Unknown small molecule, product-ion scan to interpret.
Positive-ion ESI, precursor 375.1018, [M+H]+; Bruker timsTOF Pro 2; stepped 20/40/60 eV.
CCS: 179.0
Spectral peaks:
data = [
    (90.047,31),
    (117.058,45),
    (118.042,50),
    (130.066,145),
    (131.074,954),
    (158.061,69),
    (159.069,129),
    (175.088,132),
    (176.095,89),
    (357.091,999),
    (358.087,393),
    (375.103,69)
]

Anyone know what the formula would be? C18H18N2O5S
Structure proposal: Cc1ccc(S(=O)(=O)N2CCCc3cc(C(N)=O)ccc32)cc1C(=O)O
Known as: 5-[(6-carbamoyl-1,2,3,4-tetrahydroquinolin-1-yl)sulfonyl]-2-methylbenzoic acid
